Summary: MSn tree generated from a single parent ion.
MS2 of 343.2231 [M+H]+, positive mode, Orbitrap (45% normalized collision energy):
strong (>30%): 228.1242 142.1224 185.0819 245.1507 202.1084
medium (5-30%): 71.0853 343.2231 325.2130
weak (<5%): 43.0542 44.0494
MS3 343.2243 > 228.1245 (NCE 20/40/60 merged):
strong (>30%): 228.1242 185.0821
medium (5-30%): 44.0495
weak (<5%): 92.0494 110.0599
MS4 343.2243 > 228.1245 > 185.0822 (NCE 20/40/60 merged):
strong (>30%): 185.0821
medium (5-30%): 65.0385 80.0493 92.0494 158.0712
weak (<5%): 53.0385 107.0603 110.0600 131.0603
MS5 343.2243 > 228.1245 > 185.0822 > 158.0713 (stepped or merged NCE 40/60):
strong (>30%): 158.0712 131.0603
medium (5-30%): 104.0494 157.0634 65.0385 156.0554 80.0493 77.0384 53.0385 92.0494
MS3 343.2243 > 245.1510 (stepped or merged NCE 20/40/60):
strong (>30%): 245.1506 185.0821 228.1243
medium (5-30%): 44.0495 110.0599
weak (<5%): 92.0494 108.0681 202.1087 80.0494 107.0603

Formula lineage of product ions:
C18H27N6O+ -(C6H13NO)-> C12H14N5+ -(C2H5N)-> C10H9N4+ -(CHN)-> C9H8N3+
C18H27N6O+ -(C6H10O)-> C12H17N6+
1. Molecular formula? C18H26N6O
2. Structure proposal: CCC(CC)C(=O)NCCNc1ccc(Nc2cccc(C)n2)nn1
